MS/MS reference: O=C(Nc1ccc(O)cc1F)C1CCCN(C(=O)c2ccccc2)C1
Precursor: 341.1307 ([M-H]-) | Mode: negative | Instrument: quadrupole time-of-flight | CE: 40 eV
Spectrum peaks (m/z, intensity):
peak_mz,intensity,annotation
125.028,27,C6H4FNO-
134.025,18,C7H4NO2-
147.033,37,C8H5NO2-
152.015,13,C7H3FNO2-
173.049,34,C10H7NO2-
188.072,46,C11H10NO2-
278.120,20,
321.124,100,C19H17N2O3-
CCS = 177.3
